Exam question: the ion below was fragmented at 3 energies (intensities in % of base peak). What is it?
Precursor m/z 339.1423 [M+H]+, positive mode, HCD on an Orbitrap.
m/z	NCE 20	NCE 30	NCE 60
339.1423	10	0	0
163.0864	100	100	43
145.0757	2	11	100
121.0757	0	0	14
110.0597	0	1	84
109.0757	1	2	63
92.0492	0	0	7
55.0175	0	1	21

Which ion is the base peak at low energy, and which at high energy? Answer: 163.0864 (C9H11N2O+) and 145.0757 (C9H9N2+), respectively.
{"fragments": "163.0864 C9H11N2O+, 145.0757 C9H9N2+, 121.0757 C7H9N2+, 109.0757 C6H9N2+, 55.0175 C3H3O+", "formula": "C16H17F3N4O", "smiles": "c1(C(F)(F)F)cc(C2CC2)n(CCC(=O)Nc2cc(C)ccn2)n1"}
